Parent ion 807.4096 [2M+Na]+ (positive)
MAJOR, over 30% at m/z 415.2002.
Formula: C24H28N2O3
Fragments: 415.2002 C24H28N2NaO3+
Instrument: Bruker timsTOF Pro 2
Collision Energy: 20 eV
